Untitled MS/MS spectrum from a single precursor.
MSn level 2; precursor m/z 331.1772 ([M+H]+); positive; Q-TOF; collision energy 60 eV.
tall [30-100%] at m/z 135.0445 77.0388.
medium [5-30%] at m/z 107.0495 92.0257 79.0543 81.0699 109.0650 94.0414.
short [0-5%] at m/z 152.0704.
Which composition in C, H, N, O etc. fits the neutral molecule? C17H22N4O3
Structure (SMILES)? COc1ccc(C(=O)NC2CCCCC2n2cc(CO)nn2)cc1
